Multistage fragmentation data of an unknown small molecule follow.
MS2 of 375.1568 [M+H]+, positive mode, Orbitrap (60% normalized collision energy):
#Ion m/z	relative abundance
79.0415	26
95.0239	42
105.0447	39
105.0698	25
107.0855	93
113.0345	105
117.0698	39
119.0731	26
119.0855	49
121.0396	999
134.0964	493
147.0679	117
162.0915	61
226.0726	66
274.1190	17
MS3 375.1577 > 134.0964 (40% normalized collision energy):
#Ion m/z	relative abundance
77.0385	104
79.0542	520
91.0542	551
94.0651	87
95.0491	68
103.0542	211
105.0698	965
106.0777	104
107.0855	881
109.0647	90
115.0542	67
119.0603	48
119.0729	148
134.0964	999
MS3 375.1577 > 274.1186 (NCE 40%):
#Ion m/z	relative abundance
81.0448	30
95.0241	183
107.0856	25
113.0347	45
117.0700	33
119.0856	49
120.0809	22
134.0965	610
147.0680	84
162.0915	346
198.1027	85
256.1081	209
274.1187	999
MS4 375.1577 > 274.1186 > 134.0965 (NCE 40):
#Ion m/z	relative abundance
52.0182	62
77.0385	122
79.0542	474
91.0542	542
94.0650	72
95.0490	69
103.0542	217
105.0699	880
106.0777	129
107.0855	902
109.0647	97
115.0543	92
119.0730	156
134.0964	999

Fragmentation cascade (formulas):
C20H19N6O2+ -(C11H7N5O2)-> C9H12N+
Q: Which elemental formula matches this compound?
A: C20H18N6O2
Q: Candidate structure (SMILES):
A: Cc1ccc(C)c(NC(=O)Cn2cnc(-c3noc(-c4ccncc4)n3)c2)c1
